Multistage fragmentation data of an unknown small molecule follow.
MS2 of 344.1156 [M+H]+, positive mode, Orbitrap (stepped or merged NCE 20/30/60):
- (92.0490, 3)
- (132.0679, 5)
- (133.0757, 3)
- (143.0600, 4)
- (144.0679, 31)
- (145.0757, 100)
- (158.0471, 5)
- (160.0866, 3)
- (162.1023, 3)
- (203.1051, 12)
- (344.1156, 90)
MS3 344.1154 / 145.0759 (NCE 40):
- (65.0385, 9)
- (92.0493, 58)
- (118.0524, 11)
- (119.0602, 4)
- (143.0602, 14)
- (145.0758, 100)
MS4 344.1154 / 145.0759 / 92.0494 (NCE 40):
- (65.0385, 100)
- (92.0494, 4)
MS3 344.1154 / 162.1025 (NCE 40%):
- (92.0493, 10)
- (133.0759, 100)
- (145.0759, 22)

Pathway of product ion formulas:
C18H19ClN3O2+, minus C9H10ClNO2 gives C9H9N2+, minus C3H3N gives C6H6N+
C18H19ClN3O2+, minus C9H7ClO2 gives C9H12N3+
What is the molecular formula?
C18H18ClN3O2
Enter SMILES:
Cc1cc(Cl)ccc1OCC(=O)NCCc1nc2ccccc2[nH]1
